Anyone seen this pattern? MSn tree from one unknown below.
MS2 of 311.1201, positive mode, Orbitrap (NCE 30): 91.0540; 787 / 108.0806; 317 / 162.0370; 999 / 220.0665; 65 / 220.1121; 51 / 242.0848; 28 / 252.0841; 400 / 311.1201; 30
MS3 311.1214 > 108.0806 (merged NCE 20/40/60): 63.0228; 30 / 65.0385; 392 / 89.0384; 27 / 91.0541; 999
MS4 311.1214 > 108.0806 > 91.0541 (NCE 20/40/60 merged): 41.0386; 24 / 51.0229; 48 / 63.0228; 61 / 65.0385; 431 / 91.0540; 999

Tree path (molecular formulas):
C18H19N2OS+ -(C11H9NOS)-> C7H10N+ -(H3N)-> C7H7+
Q: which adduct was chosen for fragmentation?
[M+H]+
Which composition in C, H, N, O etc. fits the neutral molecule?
C18H18N2OS
Assigned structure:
Cn1cc(SCC(=O)NCc2ccccc2)c2ccccc21
